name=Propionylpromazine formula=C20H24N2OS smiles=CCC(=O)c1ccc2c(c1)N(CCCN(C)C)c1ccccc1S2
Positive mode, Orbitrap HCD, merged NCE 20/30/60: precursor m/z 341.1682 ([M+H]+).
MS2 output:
strong (>30%): 86.0961 [C5H12N+] 58.0650 [C3H8N+]
medium (5-30%): 341.1685 [C20H25N2OS+]
weak (<5%): 236.1076 [C16H14NO+] 268.0797 [C16H14NOS+]
